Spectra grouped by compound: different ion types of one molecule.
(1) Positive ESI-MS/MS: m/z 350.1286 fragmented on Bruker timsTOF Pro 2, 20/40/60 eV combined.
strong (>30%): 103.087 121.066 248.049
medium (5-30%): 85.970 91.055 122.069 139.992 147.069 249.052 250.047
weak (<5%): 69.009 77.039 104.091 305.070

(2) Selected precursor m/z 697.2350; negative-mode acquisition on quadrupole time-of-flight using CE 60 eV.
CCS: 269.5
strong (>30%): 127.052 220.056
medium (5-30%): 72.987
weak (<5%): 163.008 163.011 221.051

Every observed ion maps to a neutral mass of 349.1213 from 350.1286 as [M+H]+; 349.1211 from 697.2350 as [2M-H]-.
{"formula": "C15H19N5O3S", "fragments": "from the [M+H]+ precursor, 248.049 C11H10N3O2S+, 139.992 C4H2N3OS+, 121.066 C8H9O+, 103.087 C4H11N2O+, 91.055 C7H7+", "smiles": "CCNC(=O)CNC(=O)Nc1nnc(Cc2cccc(OC)c2)s1"}
